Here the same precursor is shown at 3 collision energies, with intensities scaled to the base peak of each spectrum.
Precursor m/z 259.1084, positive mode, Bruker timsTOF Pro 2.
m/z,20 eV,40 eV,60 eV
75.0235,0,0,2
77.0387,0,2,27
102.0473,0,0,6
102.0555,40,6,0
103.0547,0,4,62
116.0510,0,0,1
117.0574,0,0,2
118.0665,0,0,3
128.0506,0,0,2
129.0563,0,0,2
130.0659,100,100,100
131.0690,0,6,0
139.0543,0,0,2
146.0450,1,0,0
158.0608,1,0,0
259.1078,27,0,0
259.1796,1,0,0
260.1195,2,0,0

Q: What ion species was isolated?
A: [M+H]+
Q: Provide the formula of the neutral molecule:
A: C14H14N2O3
Q: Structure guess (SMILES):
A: O=C(O)C1CN(C(=O)Cc2c[nH]c3ccccc23)C1
